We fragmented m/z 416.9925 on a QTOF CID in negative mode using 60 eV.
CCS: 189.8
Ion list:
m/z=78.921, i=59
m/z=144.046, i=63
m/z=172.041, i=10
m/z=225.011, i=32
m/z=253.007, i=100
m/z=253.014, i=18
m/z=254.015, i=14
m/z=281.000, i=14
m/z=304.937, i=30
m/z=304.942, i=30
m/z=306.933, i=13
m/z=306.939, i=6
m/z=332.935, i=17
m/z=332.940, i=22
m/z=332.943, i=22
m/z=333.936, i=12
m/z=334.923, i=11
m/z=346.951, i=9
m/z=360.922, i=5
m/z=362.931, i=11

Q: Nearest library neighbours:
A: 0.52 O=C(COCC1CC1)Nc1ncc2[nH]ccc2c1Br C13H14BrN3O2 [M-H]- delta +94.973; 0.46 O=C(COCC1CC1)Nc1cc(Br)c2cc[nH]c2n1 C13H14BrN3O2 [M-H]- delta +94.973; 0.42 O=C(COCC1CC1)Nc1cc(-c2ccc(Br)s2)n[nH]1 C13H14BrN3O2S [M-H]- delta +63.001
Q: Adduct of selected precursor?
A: [M-H]-
Q: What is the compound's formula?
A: C18H15BrN2O3S
Q: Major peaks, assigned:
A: 346.951 C14H8BrN2O2S-; 332.935 C13H6BrN2O2S-
Q: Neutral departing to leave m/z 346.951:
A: C4H6O
Q: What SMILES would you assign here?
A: C=CCOc1ccc(C=Cc2nc3sc(Br)cc3c(=O)[nH]2)cc1OC
